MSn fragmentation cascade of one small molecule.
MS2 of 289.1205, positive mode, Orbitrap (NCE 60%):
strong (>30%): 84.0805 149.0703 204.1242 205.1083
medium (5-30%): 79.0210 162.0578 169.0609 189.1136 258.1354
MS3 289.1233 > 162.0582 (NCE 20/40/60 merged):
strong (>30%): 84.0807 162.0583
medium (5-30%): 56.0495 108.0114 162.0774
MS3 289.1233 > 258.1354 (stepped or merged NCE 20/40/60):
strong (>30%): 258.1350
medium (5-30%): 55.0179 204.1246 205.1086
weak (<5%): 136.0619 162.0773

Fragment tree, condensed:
C12H21N2O4S+ -(C6H9NO2)-> C6H12NO2S+
{"adduct": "[M+H-H2O]+", "formula": "C12H22N2O5S", "smiles": "CCCN(CC(=O)O)C(=O)C1CCN(S(C)(=O)=O)CC1"}
